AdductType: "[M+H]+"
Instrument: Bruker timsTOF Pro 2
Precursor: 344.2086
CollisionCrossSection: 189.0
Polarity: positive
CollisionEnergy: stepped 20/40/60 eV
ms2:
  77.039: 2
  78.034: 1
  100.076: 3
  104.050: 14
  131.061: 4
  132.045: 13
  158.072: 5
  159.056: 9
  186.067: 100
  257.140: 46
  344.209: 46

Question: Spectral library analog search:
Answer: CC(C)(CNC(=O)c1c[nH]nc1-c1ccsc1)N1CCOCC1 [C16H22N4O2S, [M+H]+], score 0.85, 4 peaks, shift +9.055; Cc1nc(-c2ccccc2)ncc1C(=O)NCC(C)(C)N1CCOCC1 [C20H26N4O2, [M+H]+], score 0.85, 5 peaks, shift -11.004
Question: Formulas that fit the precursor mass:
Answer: C18H25N5O2 (+1.5 ppm), C12H27F2N5O4 (-5.2 ppm), C11H30FN7S2 (+7.3 ppm); 29 CHNOPSFCl formulas within 10 ppm
Question: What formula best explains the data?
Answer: C18H25N5O2
Question: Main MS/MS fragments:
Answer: 257.140 C14H17N4O+, 186.067 C10H8N3O+, 104.050 C7H6N+
Question: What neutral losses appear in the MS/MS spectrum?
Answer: C4H9NO (morpholine) to 257.140
Question: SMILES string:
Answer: Cc1cc(-n2cncn2)ccc1C(=O)NC(C)CCN1CCOCC1
